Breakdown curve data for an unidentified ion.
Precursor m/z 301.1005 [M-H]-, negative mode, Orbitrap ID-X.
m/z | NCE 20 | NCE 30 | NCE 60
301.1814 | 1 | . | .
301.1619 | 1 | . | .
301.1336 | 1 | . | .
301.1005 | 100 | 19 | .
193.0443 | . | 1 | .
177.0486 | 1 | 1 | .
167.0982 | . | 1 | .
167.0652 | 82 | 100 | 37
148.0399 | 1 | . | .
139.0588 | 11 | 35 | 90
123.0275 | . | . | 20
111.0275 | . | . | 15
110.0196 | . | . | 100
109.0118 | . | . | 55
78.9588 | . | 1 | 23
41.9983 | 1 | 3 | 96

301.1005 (C16H17N2O2S-) dominates at low energy and 110.0196 (C6H6S-) at high energy.
FORMULA	C16H18N2O2S
SMILES	CCc1ccc(C(C)=NNC(=O)C(O)c2ccccc2)s1
